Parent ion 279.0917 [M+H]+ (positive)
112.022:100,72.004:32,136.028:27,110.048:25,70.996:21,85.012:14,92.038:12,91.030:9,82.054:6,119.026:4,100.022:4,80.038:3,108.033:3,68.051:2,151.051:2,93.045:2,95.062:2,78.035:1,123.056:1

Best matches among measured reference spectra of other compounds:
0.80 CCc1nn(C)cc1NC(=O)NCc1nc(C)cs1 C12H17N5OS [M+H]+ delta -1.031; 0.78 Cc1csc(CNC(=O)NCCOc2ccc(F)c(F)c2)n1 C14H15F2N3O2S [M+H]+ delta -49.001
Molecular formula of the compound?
C12H14N4O2S
Peak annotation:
136.028 C6H4N2O2+; 112.022 C5H6NS+; 110.048 C5H6N2O+
Proper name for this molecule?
1-(2-methoxypyridin-3-yl)-3-[(4-methyl-1,3-thiazol-2-yl)methyl]urea
Can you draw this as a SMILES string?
COc1ncccc1NC(=O)NCc1nc(C)cs1
Which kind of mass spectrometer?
Bruker timsTOF Pro 2
Collision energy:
60 eV
Collision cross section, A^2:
163.9
